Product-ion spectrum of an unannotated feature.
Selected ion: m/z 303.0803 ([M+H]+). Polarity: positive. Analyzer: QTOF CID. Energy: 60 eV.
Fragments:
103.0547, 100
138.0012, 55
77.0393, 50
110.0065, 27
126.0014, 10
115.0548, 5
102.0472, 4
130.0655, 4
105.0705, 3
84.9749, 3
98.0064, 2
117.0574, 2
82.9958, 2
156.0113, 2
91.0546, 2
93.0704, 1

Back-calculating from [M+H]+, 303.0803 - 1.0073 yields a neutral mass of 302.0730 Da.
The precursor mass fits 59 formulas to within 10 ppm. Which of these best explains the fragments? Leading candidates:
C15H14N2O3S +1.7 ppm, 100%
C12H15FN2O4S -2.1 ppm, 100%
C10H15ClN6OS +4.5 ppm, 100%
C9H15N6O2PS +5.1 ppm, 100%
Parsimony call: C15H14N2O3S (+1.7 ppm, RDBE 10) beats C12H15FN2O4S, which covers the fragments equally but needs more heteroatom kinds.
Main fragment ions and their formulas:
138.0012 C6H4NOS+, loss of C9H11NO2
130.0655 C9H8N+, loss of C6H7NO3S
126.0014 C5H4NOS+, loss of C10H11NO2
115.0548 C9H7+, loss of C6H8N2O3S
110.0065 C5H4NS+, loss of C10H11NO3
105.0705 C8H9+, loss of C7H6N2O3S
103.0547 C8H7+, loss of C7H8N2O3S
102.0472 C8H6+, loss of C7H9N2O3S
77.0393 C6H5+, loss of C9H10N2O3S; phenyl
These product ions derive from c1ccc2c(c1)CC2C(=O)NCCc1nc(C(=O)O)cs1, molecular formula C15H14N2O3S.
